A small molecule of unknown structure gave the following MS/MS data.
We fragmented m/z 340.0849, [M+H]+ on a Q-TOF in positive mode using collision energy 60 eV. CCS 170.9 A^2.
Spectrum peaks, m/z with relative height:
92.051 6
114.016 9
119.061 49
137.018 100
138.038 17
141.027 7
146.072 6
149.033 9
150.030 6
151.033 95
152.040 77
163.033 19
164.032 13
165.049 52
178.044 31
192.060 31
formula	C14H12F3N5S
rdbe	10
smiles	c12ncnc(NCc3nccc(C(F)(F)F)n3)c1c(C)c(C)s2
